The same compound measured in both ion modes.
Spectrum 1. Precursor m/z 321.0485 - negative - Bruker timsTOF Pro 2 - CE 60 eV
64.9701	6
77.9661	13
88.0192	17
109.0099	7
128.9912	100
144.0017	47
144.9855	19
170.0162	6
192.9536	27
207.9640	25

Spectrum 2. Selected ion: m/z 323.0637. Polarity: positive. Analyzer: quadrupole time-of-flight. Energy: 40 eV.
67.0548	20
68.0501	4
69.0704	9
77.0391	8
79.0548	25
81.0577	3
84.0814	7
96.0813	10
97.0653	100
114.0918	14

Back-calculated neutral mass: 322.0558 from 321.0485 as [M-H]-, 322.0564 from 323.0637 as [M+H]+.
FORMULA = C12H16ClFN2O3S
FRAGMENTS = from the [M-H]- precursor, 207.9640 C6H4ClFNO2S-, 192.9536 C6H3ClFO2S-, 128.9912 C6H3ClF-, 77.9661 NO2S-, 64.9701 HO2S-
SMILES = NCC1(NS(=O)(=O)c2cc(F)cc(Cl)c2)CCOCC1
